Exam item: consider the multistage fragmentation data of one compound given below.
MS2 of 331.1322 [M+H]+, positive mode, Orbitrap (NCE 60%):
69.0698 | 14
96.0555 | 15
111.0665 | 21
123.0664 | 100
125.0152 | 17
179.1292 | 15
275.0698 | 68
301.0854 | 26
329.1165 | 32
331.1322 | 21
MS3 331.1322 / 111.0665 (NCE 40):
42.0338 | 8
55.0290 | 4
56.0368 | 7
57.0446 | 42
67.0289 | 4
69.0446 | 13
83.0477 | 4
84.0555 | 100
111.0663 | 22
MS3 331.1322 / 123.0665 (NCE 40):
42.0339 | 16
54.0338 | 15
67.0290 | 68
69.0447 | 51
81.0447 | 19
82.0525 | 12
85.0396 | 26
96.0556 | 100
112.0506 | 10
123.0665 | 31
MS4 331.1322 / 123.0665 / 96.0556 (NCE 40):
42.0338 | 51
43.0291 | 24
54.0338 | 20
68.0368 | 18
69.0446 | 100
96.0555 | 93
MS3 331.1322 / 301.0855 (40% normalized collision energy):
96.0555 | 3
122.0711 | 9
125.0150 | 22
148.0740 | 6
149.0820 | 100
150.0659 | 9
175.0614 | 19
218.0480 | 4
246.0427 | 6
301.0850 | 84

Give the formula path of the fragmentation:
C17H20ClN4O+, minus C12H13ClO gives C5H7N4+, minus CHN gives C4H6N3+
C17H20ClN4O+, minus C2H6 gives C15H14ClN4O+
1. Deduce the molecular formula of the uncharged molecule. C17H19ClN4O
2. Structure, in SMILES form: O=C(Cc1ccc(Cl)cc1)Nc1cnc(N2CCCCC2)nc1
3. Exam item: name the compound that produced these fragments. 2-(4-CHLOROPHENYL)-N-[2-(PIPERIDIN-1-YL)PYRIMIDIN-5-YL]ACETAMIDE
